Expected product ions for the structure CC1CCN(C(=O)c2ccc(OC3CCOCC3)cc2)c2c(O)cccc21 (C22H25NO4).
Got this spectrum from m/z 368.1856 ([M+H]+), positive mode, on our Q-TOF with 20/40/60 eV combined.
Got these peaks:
93.034	11
121.029	100
122.061	2
164.107	3
205.086	18
368.187	74
